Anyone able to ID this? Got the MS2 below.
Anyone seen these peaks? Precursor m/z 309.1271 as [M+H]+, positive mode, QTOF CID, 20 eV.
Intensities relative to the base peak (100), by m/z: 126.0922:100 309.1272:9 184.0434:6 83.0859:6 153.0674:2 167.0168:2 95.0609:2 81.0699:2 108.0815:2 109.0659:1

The [M+H]+ assignment implies a neutral mass of 309.1271 - 1.0073 = 308.1198 Da.
formula_candidates=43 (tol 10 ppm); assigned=C15H20N2O3S; error=+1.2 ppm; rdbe=7
Peak-by-peak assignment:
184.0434 C8H10NO2S+, loss of C7H11NO
126.0922 C7H12NO+, loss of C8H9NO2S
83.0859 C6H11+, loss of C9H10N2O3S
The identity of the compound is NC(=O)C1CCC(NC2CS(=O)(=O)c3ccccc32)CC1, formula C15H20N2O3S.
